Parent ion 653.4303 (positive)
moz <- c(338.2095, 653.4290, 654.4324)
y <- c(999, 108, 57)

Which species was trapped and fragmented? [2M+Na]+
Best-fit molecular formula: C20H29NO2
Fragment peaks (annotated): 338.2095 C20H29NNaO2+
Which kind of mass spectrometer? Bruker timsTOF Pro 2
Which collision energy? stepped 20/40/60 eV
Collision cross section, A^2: 268.0
